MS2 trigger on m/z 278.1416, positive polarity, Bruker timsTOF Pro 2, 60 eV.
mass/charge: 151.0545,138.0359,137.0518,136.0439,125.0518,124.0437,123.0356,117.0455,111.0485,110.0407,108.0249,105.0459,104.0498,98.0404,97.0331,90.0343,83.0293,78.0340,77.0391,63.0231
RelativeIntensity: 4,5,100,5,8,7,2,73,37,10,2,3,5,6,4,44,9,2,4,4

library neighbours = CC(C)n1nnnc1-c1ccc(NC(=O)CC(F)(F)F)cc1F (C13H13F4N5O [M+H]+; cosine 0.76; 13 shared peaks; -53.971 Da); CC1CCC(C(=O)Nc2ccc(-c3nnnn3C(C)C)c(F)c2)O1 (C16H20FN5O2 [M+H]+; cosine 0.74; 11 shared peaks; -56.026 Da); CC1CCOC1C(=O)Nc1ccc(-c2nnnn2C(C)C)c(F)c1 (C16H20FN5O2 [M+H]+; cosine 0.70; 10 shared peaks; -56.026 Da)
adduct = [M+H]+
formula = C13H16FN5O
diagnostic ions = 77.0391 = phenyl
smiles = CCC(=O)Nc1ccc(-c2nnnn2C(C)C)c(F)c1
